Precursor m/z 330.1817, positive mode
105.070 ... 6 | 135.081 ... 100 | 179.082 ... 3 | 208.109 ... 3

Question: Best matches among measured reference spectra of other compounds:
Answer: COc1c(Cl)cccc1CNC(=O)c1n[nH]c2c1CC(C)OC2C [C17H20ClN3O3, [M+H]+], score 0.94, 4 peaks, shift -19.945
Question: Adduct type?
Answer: [M+H]+
Question: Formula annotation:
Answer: C18H23N3O3
Question: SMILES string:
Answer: COc1cc(C)ccc1CNC(=O)c1c(C)nc(C(C)C)[nH]c1=O
Question: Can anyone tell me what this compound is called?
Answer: N-[(2-methoxy-4-methylphenyl)methyl]-4-methyl-6-oxo-2-(propan-2-yl)-1,6-dihydropyrimidine-5-carboxamide
Question: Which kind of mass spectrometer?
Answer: Bruker timsTOF Pro 2
Question: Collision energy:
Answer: 20 eV
Question: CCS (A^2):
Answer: 185.9
